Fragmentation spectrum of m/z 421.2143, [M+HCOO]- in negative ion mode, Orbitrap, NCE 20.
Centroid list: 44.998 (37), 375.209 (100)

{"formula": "C21H29FN2O3", "smiles": "C1COCCC1(NC(=O)C1CCN(C(=O)C(C)C)CC1)c1ccc(F)cc1"}
